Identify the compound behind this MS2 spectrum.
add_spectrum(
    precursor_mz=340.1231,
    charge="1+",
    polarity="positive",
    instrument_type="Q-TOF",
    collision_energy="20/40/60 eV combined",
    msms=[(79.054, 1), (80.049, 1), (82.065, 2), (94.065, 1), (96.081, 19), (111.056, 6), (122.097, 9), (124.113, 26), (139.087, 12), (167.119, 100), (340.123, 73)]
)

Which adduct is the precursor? [M+H]+
Formula: C16H19ClFN3O2
Q: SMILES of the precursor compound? C1CCCN2CCC(NC(=O)C(=O)Nc3cc(Cl)ccc3F)C12
Identity: N'-(5-chloro-2-fluorophenyl)-N-(octahydroindolizin-1-yl)ethanediamide
